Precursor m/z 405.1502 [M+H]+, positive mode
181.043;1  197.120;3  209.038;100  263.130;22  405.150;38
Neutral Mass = 404.1431
Formula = C18H21FN6O2S
Fragments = 263.130 C13H16FN4O+, 209.038 C9H9N2O2S+
Smiles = Cc1ncnc(N2CCN(C(=O)CC3CSc4ncc(C)c(=O)n43)CC2)c1F
Instrument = Orbitrap ID-X
Collision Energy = NCE 20%
